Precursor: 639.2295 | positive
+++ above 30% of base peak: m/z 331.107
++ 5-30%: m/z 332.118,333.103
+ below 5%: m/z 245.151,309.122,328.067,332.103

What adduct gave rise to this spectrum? [2M+Na]+. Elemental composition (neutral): C15H20N2O3S. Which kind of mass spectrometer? Bruker timsTOF Pro 2. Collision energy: 20 eV. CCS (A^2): 248.4.
